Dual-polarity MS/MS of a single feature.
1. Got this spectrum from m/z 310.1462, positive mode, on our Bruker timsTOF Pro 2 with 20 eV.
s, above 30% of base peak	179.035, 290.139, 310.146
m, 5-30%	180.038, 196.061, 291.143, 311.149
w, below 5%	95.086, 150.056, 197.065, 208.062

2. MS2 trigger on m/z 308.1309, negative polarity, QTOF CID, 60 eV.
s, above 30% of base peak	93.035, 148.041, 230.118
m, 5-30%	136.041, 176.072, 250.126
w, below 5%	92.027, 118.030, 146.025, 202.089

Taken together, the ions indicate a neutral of 309.1389 from 310.1462 as [M+H]+; 309.1382 from 308.1309 as [M-H]-.
{"formula": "C16H20FNO4", "fragments": "from the [M+H]+ precursor, 290.139 C16H20NO4+; 196.061 C9H10NO4+; 179.035 C9H7O4+; 150.056 C8H8NO2+; 95.086 C7H11+", "smiles": "O=C(O)COc1cccc(C(=O)NCC2CCCC(F)C2)c1", "name": "2-(3-{[(3-fluorocyclohexyl)methyl]carbamoyl}phenoxy)acetic acid"}
